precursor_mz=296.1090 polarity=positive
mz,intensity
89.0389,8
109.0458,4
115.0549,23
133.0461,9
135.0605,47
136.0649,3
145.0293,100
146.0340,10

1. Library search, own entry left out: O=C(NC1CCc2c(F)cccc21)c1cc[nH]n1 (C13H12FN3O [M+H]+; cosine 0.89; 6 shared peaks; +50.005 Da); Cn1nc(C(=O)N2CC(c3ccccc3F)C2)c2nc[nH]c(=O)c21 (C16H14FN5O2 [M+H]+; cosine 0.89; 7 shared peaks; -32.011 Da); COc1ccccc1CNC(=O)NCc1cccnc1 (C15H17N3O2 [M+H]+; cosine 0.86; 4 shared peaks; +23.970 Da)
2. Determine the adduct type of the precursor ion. [M+H-H2O]+
3. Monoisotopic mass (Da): 313.1114
4. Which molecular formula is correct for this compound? C18H16FNO3
5. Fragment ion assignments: 145.0293 C9H5O2+; 135.0605 C9H8F+; 133.0461 C9H6F+; 109.0458 C7H6F+; 89.0389 C7H5+
6. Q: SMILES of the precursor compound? O=C(NCC(CO)c1ccc(F)cc1)c1coc2ccccc12
7. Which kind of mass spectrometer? Bruker timsTOF Pro 2
8. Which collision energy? 40 eV
9. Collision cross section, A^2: 164.3
